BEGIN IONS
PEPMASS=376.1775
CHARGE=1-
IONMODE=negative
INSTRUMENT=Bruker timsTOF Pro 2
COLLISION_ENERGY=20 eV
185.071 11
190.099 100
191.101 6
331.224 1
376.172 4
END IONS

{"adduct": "[M-H]-", "neutral_mass": "377.1852", "formula": "C21H23N5O2", "groups": "amide, benzene ring, indole, morpholine, pyrrolidine, pyrimidine", "smiles": "N1(c2nccc(C3CN(C(=O)c4cccc5cc[nH]c45)CCO3)n2)CCCC1"}
